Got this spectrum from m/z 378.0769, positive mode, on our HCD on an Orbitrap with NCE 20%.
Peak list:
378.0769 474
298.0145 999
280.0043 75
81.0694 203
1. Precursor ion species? [M+H-H2O]+
2. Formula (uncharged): C18H19Cl2N3O3
3. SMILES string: CN(CC1(O)CCCC1)C(=O)c1ccc(Oc2cccc(Cl)c2Cl)nn1
